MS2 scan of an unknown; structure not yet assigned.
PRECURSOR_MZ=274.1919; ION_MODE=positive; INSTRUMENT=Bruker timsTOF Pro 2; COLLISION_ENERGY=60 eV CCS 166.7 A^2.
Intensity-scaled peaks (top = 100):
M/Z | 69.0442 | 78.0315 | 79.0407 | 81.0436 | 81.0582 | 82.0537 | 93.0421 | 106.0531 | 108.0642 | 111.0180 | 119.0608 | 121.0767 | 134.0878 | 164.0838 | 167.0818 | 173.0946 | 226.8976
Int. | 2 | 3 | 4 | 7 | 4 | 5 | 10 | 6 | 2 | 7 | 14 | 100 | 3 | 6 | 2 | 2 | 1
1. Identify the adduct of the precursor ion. [M+H-H2O]+
2. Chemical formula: C16H25N3O2
3. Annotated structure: CC(C)C(O)C1(CNC(=O)C2CCn3ccnc3C2)CC1
4. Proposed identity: N-{[1-(1-hydroxy-2-methylpropyl)cyclopropyl]methyl}-5H,6H,7H,8H-imidazo[1,2-a]pyridine-7-carboxamide
